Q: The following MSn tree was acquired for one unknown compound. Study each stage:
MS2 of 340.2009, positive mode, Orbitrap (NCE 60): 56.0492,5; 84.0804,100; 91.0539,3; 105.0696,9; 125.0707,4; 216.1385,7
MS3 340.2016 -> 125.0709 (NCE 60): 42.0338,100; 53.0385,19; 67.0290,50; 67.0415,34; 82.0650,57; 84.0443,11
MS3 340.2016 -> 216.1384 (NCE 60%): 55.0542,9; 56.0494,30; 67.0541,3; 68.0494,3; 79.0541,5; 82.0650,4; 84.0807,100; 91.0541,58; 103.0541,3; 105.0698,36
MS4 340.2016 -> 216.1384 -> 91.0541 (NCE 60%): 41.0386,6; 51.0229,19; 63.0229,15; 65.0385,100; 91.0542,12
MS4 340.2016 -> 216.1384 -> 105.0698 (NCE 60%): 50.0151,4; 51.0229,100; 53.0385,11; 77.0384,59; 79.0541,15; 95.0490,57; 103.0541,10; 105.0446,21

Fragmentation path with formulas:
C20H26N3O2+ -(C14H17NO)-> C6H9N2O+
C20H26N3O2+ -(C6H8N2O)-> C14H18NO+ -(C7H11NO)-> C7H7+
C20H26N3O2+ -(C6H8N2O)-> C14H18NO+ -(C6H9NO)-> C8H9+
How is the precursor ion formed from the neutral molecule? [M+H]+
Best-fit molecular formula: C20H25N3O2
Inferred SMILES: c1c(C)nc(OC2CCCN(C(=O)CCc3ccccc3)C2)nc1C
